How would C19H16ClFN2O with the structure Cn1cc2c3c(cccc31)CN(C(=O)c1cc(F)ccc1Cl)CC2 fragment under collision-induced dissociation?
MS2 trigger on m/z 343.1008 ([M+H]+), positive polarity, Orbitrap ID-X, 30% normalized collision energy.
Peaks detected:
156.985 100
158.096 87
160.112 8
170.096 78
173.071 13
186.012 19
186.115 71
188.107 45
343.101 82
